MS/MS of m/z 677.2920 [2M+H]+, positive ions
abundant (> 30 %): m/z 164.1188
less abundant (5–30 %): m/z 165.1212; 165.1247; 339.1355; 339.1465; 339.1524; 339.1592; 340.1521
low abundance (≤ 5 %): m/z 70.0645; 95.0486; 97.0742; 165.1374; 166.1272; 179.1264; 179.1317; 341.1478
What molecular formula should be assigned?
C15H22N4O3S
MS2 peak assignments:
164.1188 C9H14N3+
SMILES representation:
Cc1cc(S(=O)(=O)NC2CCCn3nc(C(C)C)nc32)c(C)o1
Which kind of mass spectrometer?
Bruker timsTOF Pro 2
Which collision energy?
60 eV
CCS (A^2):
252.3
